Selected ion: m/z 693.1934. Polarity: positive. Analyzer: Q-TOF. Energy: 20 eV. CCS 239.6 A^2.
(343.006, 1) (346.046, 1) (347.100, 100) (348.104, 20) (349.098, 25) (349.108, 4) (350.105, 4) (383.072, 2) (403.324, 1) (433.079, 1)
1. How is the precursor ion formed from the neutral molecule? [2M+H]+
2. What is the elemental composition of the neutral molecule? C15H15ClN6O2
